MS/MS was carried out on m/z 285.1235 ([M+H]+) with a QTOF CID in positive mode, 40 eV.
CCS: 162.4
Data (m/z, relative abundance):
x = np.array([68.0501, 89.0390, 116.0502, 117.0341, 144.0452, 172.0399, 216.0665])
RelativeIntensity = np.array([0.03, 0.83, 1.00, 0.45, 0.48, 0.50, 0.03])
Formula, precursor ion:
C16H17N2O3+
Precursor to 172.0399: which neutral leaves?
C6H11NO
What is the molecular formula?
C16H16N2O3
Putative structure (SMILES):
O=C(c1ocnc1-c1ccccc1)N1CCOCC12CC2
